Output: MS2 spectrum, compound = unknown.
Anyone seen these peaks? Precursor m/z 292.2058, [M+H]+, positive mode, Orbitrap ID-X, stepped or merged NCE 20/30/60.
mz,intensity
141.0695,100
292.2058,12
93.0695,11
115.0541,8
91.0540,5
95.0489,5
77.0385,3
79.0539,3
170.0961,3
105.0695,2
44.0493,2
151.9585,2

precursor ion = C21H26N+
fragments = 141.0695 C11H9+, 115.0541 C9H7+, 93.0695 C7H9+, 91.0540 C7H7+
diagnostic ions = 91.0540 = benzyl/tropylium, 77.0385 = phenyl
formula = C21H25N
class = Naphthalenes
smiles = CN(CC=CC#CC(C)(C)C)Cc1cccc2ccccc12
name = terbinafine
